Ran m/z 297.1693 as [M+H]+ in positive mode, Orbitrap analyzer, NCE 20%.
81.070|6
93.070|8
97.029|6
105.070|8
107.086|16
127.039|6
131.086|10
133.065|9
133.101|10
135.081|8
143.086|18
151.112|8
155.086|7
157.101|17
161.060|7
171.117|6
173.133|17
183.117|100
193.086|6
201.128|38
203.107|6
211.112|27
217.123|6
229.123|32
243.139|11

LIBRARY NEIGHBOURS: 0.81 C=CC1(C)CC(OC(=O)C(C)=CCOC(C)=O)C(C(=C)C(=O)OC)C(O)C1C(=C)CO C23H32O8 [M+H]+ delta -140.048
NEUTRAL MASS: 296.1624
FORMULA: C16H24O5
FRAGMENTS: 229.123 C15H17O2+; 201.128 C14H17O+; 183.117 C14H15+
NP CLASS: Terpenoids > Sesquiterpenoids
SMILES: C(=C)(C(=O)OC)C1C(O)CC(C)(C=C)C(C(=C)CO)C1O
NAME: METHYL 2-[4-ETHENYL-2,6-DIHYDROXY-3-(3-HYDROXYPROP-1-EN-2-YL)-4-METHYLCYCLOHEXYL]PROP-2-ENOATE
REPORTED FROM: Centaurea aspera
